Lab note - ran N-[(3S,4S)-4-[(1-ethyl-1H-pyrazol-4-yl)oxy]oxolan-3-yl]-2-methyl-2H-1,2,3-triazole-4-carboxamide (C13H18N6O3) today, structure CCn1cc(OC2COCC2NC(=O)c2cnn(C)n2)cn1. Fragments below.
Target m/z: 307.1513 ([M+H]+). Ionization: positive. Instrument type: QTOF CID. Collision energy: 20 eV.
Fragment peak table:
big peaks (over 30%) | 181.098	307.151
mid-size peaks (5 to 30%) | 110.035	125.072	127.062	153.067	153.103	163.087	165.078	263.125	289.141
small peaks (up to 5%) | 113.072	126.092	135.056	135.092	137.072	151.087	179.093	271.130
